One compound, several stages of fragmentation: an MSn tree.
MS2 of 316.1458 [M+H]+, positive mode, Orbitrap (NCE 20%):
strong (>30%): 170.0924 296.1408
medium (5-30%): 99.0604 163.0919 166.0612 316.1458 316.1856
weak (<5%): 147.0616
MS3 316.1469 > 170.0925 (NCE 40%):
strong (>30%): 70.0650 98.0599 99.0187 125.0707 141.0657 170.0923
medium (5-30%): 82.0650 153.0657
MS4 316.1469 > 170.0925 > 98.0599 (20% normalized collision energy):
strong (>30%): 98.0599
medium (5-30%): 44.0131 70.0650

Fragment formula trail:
C14H20F2N3O3+ -(C7H8F2O)-> C7H12N3O2+ -(C2H4N2O)-> C5H8NO+
{"formula": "C14H19F2N3O3", "smiles": "O=C1NC(=O)C2(CCCN(C(=O)C3CCC(F)(F)CC3)C2)N1"}
